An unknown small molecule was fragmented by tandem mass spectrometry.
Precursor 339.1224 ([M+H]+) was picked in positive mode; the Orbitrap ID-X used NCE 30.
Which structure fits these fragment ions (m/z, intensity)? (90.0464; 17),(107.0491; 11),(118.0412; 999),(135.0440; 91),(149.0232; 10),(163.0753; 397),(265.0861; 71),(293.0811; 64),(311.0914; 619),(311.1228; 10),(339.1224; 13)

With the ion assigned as [M+H]+, the free molecule has mass 339.1224 - 1.0073 = 338.1151.
We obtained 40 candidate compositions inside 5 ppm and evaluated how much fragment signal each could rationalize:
C18H20F2O2S -0.2 ppm, 100%
C10H16F2N6O5 +0.3 ppm, 99%
C20H18O5 -0.9 ppm, 100%
C13H18N6O3S -2.9 ppm, 100%
Equal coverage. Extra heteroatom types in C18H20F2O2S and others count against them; C20H18O5 stands (-0.9 ppm, RDBE 12).
Candidate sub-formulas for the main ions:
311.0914 C18H15O5+, loss of ethylene (C2H4)
293.0811 C18H13O4+, loss of ethanol (C2H6O)
265.0861 C17H13O3+, loss of C3H6O2 (methyl acetate or propionic acid)
163.0753 C10H11O2+, loss of C10H8O3
135.0440 C8H7O2+, loss of C12H12O3
118.0412 C8H6O+, loss of C12H13O4
Putative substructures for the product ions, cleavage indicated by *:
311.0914 *OC(=O)c1ccc(COc2ccc3c(C)cc(=O)oc3c2)cc1
293.0811 *C(=O)c1ccc(COc2ccc3c(C)cc(=O)oc3c2)cc1
265.0861 *c1ccc(COc2ccc3c(C)cc(=O)oc3c2)cc1
163.0753 *Cc1ccc(C(=O)OCC)cc1
Pretty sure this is ethyl 4-{[(4-methyl-2-oxo-2H-chromen-7-yl)oxy]methyl}benzoate, C20H18O5, SMILES CCOC(=O)c1ccc(COc2ccc3c(C)cc(=O)oc3c2)cc1.
